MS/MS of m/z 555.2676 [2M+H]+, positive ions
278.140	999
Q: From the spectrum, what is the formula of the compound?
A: C15H19NO4
Q: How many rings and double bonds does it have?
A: 7
Q: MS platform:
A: Bruker timsTOF Pro 2
Q: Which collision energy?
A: 20 eV
Q: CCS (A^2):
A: 229.6
